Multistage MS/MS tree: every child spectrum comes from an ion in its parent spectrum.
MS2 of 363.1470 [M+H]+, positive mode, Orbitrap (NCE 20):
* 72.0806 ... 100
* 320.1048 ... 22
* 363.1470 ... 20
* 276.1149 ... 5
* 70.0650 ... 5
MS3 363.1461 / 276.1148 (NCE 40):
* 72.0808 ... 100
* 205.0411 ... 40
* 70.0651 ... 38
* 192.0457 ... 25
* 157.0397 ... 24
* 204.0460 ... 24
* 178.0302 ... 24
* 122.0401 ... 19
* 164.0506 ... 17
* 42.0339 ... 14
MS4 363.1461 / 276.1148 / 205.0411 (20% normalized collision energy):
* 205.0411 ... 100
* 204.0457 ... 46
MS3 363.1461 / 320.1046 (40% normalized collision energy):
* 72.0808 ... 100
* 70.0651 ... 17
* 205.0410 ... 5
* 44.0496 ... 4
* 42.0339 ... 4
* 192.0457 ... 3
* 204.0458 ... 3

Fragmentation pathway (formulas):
C17H20FN4O4+, minus C3H5NO2 gives C14H15FN3O2+, minus C4H9N gives C10H6FN2O2+
C17H20FN4O4+, minus C2H5N gives C15H15FN3O4+
1. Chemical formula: C17H19FN4O4
2. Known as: Marbofloxacin
3. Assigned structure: CN1CCN(c2c(F)cc3c(=O)c(C(=O)O)cn4c3c2OCN4C)CC1
